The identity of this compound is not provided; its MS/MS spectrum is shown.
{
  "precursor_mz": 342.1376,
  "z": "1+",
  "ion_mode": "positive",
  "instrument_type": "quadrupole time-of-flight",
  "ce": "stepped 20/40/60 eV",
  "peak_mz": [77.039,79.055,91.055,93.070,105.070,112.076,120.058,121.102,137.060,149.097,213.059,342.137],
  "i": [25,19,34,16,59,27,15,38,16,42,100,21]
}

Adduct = [M+H]+
Formula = C16H23NO5S
Smiles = CCOc1ccc(S(=O)(=O)N2CCC(C(=O)O)CC2)c(C)c1C
